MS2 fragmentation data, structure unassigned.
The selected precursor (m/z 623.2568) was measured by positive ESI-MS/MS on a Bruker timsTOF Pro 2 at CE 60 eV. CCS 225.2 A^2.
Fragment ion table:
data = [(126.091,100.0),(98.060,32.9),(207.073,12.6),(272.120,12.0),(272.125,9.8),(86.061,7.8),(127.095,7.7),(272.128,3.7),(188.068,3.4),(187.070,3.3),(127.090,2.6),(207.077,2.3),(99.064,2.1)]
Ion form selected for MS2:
[2M+H]+
Candidate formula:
C15H16F3N3O
Which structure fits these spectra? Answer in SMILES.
FC(F)(F)c1ccc(C#N)cc1NCCCN1CCCC1=O
